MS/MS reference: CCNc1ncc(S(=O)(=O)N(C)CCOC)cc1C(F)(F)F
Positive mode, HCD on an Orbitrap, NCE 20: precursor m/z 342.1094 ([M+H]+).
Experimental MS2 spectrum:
44.050 4 C2H6N+
58.065 86 C3H8N+
59.049 2 C3H7O+
86.060 3 C4H8NO+
87.068 12 C4H9NO+
88.076 40 C4H10NO+
90.091 7 C4H12NO+
134.027 13 C4H8NO2S+
152.038 58 C4H10NO3S+
189.064 4 C8H8F3N2+
205.058 8
207.074 5
253.025 100 C8H8F3N2O2S+
255.041 11 C8H10F3N2O2S+
310.083 34 C11H15F3N3O2S+
342.109 77 C12H19F3N3O3S+
